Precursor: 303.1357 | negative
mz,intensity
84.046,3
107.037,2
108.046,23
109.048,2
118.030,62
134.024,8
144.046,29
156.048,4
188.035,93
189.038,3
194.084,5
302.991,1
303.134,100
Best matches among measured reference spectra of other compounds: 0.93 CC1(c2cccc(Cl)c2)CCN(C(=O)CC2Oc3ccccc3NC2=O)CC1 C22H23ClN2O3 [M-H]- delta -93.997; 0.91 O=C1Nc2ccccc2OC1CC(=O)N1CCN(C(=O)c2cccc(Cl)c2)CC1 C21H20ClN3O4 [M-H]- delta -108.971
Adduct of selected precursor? [M-H]-
Which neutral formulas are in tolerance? C16H20N2O4 (+2.2 ppm), C14H22F2N2OS (+2.9 ppm), C16H20F4O (-6.7 ppm), C7H19F3N8S (+8.0 ppm); 29 CHNOPSFCl formulas within 10 ppm
Molecular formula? C16H20N2O4
Annotate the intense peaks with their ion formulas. 194.084 C10H12NO3-; 188.035 C10H6NO3-; 156.048 C10H6NO-; 144.046 C9H6NO-; 134.024 C7H4NO2-; 118.030 C7H4NO-; 108.046 C6H6NO-; 84.046 C4H6NO-
Compound: 2-[2-(4-hydroxy-3,3-dimethylpyrrolidin-1-yl)-2-oxoethyl]-3,4-dihydro-2H-1,4-benzoxazin-3-one
Q: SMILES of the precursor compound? CC1(C)CN(C(=O)CC2Oc3ccccc3NC2=O)CC1O
Instrument: Bruker timsTOF Pro 2
Collision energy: stepped 20/40/60 eV
